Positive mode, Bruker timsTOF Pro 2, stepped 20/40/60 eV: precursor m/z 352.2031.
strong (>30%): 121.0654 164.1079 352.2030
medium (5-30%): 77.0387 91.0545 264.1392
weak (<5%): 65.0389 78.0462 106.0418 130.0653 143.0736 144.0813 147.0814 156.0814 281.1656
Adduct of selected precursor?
[M+H]+
Is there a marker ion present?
91.0545 = benzyl/tropylium, 77.0387 = phenyl
Composition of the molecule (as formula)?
C21H25N3O2
Annotated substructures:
amide; methoxy; tertiary amine; benzene ring; indole
Can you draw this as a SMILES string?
COc1cccc(CN(C)CC(=O)NCCc2c[nH]c3ccccc23)c1
